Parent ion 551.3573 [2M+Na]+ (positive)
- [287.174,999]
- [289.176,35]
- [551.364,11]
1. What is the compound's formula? C15H24N2O2
2. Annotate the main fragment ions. 287.174 C15H24N2NaO2+
3. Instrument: Bruker timsTOF Pro 2
4. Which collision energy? 20 eV
5. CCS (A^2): 236.1
